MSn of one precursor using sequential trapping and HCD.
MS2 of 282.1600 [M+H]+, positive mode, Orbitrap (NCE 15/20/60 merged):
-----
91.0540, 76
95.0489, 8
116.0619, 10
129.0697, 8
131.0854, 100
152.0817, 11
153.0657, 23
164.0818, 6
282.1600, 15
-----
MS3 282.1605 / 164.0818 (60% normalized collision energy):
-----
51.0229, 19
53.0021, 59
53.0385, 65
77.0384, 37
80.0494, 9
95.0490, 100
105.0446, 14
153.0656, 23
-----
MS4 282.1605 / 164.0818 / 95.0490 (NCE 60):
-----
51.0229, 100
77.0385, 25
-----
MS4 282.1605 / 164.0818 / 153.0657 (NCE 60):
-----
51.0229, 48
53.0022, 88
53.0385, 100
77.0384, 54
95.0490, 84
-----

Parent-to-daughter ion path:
C17H20N3O+, minus C9H10 gives C8H10N3O+
Formula: C17H19N3O
Smiles: O=C(NC(c1ccccc1)C1CC1)c1cc(C2CC2)[nH]n1
